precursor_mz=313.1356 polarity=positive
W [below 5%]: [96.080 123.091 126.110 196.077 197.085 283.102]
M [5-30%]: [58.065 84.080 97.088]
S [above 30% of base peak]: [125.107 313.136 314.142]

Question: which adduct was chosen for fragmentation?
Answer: [M]+
Question: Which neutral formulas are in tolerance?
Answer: C16H19N5S (+0.1 ppm), C12H22ClF2N3O2 (-2.3 ppm), C11H23NO9 (-3.6 ppm), C13H26ClFNO2P (-3.9 ppm); 15 CHNOPSFCl formulas within 5 ppm
Question: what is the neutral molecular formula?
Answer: C16H19N5S
Question: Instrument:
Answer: Orbitrap ID-X
Question: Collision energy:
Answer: NCE 30%
